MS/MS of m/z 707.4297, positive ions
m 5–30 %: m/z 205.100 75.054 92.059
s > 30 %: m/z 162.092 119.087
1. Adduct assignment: [2M+H]+
2. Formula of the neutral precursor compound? C21H27N3O2
3. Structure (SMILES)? CC(=O)Nc1cccc(C(C)NC(=O)N(C)C(C)c2ccc(C)cc2)c1
4. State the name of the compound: N-{3-[1-({methyl[1-(4-methylphenyl)ethyl]carbamoyl}amino)ethyl]phenyl}acetamide
5. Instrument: Bruker timsTOF Pro 2
6. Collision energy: 60 eV
